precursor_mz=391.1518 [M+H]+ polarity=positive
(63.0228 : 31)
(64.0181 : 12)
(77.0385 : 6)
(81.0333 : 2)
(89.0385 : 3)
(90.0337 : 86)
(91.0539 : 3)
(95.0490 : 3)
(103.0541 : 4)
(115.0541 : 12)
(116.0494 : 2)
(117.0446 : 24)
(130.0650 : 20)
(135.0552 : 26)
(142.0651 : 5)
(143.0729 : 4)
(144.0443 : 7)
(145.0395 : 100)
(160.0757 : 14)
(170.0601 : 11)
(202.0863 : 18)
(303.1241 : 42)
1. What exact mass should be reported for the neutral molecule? 390.1440
2. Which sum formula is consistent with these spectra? C20H18N6O3
3. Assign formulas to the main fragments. 202.0863 C12H12NO2+, 170.0601 C11H8NO+, 160.0757 C10H10NO+, 144.0443 C9H6NO+, 130.0650 C9H8N+, 115.0541 C9H7+, 90.0337 C6H4N+, 77.0385 C6H5+
4. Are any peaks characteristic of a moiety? 130.0650 = indolylmethyl (quinolinium); 77.0385 = phenyl
5. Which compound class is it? Benzene and substituted derivatives / Benzoic acids and derivatives
6. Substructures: ester, amide, methoxy, benzene ring, indole
7. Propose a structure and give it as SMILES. COC(=O)C(Cc1c[nH]c2ccccc12)NC(=O)c1cccc(-n2cnnn2)c1
8. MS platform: Orbitrap ID-X, MSn scans merged into one pseudo-MS2
9. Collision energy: NCE 15/20/40/60 merged
